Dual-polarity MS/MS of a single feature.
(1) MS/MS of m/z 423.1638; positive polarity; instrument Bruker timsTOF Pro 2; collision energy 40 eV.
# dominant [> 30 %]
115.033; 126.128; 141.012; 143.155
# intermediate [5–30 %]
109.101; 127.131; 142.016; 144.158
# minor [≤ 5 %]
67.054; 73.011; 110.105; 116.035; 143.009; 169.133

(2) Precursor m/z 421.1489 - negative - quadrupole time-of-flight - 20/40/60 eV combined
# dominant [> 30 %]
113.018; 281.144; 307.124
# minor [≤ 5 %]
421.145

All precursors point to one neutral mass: 422.1565 from 423.1638 as [M+H]+; 422.1562 from 421.1489 as [M-H]-.
Which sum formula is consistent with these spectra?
C18H26N6O2S2
Fragmentation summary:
from the [M+H]+ precursor, 143.155 C8H19N2+, 141.012 C5H5N2OS+, 126.128 C8H16N+, 115.033 C4H7N2S+, 109.101 C8H13+
Propose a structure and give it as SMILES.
Cc1csc(NC(=O)NCC2CCCC(CNC(=O)Nc3nc(C)cs3)C2)n1
